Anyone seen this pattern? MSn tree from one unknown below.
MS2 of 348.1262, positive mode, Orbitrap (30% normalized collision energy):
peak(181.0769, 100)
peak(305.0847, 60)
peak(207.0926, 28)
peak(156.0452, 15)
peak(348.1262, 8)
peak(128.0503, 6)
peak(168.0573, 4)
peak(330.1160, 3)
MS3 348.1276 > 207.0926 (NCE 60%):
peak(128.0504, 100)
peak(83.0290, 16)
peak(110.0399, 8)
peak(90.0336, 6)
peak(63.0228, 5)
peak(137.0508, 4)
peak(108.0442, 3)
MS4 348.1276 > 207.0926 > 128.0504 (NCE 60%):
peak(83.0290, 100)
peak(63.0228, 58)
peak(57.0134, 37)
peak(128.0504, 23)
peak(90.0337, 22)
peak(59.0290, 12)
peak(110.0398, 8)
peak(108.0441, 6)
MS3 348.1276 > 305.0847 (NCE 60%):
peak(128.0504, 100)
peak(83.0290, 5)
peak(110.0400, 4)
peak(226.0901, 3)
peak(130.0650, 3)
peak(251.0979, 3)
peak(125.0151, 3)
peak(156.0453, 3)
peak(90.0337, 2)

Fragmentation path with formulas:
C18H20ClFN3O+ -(C7H8ClN)-> C11H12FN2O+
C18H20ClFN3O+ -(C2H5N)-> C16H15ClFN2O+
Question: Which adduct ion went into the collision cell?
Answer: [M+H]+
Question: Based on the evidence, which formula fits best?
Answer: C18H19ClFN3O
Question: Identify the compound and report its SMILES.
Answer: C1CN(c2cc(Cl)ccc2C)CCN1C(=O)c1cc(C)c(F)cn1
